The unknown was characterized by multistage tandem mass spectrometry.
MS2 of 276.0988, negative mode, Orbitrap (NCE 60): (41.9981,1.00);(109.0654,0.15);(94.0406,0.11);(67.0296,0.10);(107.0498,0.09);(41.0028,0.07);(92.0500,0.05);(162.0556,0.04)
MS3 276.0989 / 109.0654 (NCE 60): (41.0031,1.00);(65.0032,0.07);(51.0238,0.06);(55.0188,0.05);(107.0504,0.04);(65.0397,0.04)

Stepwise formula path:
C13H14N3O4-, minus C6H5N3O3 gives C7H9O-
Adduct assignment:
[M-H]-
What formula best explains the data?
C13H15N3O4
Top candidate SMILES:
Cc1oc(C)c(C(=O)Nc2cnn(CC(=O)O)c2)c1C
